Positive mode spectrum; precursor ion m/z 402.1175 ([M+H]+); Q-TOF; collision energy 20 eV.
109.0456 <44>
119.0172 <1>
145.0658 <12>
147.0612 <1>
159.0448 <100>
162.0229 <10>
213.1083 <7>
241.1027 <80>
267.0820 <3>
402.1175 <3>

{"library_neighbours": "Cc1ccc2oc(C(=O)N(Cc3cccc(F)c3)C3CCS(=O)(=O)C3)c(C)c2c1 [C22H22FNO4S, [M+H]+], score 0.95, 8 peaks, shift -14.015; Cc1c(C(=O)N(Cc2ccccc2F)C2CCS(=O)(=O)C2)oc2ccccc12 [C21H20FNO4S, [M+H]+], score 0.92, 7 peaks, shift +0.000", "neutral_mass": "401.1097", "candidate_formulas": "C21H20FNO4S (+1.3 ppm), C14H17F2N7O3S (+5.1 ppm), C19H20ClN5OS (+6.3 ppm), C24H14F3N3 (-9.4 ppm); 159 CHNOPSFCl formulas within 10 ppm", "formula": "C21H20FNO4S", "fragments": "109.0456 C7H6F+", "diagnostic_ions": "109.0456 = fluorobenzyl", "rdbe": "12", "smiles": "Cc1c(C(=O)N(Cc2cccc(F)c2)C2CCS(=O)(=O)C2)oc2ccccc12"}
